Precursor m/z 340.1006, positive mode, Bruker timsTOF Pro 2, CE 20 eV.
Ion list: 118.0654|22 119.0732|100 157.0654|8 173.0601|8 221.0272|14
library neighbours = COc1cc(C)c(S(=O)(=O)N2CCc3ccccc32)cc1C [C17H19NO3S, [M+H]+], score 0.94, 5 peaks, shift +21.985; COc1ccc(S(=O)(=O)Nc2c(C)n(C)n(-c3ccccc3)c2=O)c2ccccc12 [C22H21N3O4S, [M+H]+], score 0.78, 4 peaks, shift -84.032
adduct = [M+H]+
formula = C19H17NO3S
smiles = COc1ccc(S(=O)(=O)N2CCc3ccccc32)c2ccccc12
